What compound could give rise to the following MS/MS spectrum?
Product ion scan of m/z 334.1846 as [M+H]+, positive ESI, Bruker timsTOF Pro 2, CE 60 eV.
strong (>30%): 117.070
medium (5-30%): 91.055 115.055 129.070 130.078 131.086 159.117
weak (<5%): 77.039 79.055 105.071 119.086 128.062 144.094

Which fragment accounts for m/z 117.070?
C9H9+
Determine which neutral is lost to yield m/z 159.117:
C7H13NO2S
Anything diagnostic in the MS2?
91.055 = benzyl/tropylium
Suggest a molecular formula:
C19H27NO2S
Ring/double-bond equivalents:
7
Substructures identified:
amide, thioether, benzene ring
Propose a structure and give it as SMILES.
CC(NC(=O)CSCC1(C)COC1)c1ccc2c(c1)CCCC2
Q: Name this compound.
2-{[(3-methyloxetan-3-yl)methyl]sulfanyl}-N-[1-(5,6,7,8-tetrahydronaphthalen-2-yl)ethyl]acetamide
